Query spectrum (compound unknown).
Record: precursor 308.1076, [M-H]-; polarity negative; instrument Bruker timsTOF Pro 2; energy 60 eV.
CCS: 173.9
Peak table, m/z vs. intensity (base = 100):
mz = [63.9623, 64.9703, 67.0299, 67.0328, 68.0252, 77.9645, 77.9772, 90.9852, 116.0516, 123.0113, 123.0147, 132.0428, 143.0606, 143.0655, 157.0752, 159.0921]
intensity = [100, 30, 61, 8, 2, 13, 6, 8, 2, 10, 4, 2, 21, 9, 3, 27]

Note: [M-H]- assumed; M = 308.1076 + 1.0073 = 309.1149 Da.
Only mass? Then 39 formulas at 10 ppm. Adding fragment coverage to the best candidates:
C14H19N3O3S +0.5 ppm, 100%
C11H20FN3O4S -3.2 ppm, 83%
C8H20N7O2PS +3.9 ppm, 100%
C9H19F4N3O2S +4.7 ppm, 68%
C12H24NO4PS -4.8 ppm, 88%
Tie-break: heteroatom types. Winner C14H19N3O3S (+0.5 ppm, RDBE 7); runner-up C8H20N7O2PS needs more element kinds.
Annotated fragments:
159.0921 C10H11N2-, loss of C4H7NO3S
143.0606 C9H7N2-, loss of C5H11NO3S
123.0113 C3H7O3S-, loss of C11H11N3
77.9645 NO2S-, loss of C14H18N2O
67.0299 C3H3N2-, loss of C11H15NO3S
64.9703 HO2S-, loss of C14H17N3O
63.9623 O2S-, loss of C14H18N3O
Parts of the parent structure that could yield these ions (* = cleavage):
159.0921 *C(*)c1cccc(-n2cccn2)c1
143.0606 *c1cccc(-n2cccn2)c1
123.0113 *S(=O)(=O)CCOC
77.9645 *NS(*)(=O)=O
The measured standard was 2-methoxy-N-{1-[3-(1H-pyrazol-1-yl)phenyl]ethyl}ethane-1-sulfonamide (C14H19N3O3S), SMILES COCCS(=O)(=O)NC(C)c1cccc(-n2cccn2)c1.
